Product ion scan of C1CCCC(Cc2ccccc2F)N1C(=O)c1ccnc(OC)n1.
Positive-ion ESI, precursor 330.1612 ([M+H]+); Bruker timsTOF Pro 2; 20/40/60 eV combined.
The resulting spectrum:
MZ 83.0292 INT 4 | MZ 109.0433 INT 56 | MZ 111.0559 INT 3 | MZ 115.0548 INT 6 | MZ 133.0452 INT 3 | MZ 135.0610 INT 16 | MZ 137.0352 INT 4 | MZ 154.0616 INT 9 | MZ 166.0619 INT 20 | MZ 312.1522 INT 3 | MZ 330.1619 INT 100
